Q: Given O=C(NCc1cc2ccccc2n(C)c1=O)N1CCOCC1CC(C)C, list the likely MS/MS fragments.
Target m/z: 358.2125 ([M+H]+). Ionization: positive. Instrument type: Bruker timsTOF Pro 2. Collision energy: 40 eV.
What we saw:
* 144.0812/10 C10H10N+
* 144.1389/8 C8H18NO+
* 172.0763/100 C11H10NO+
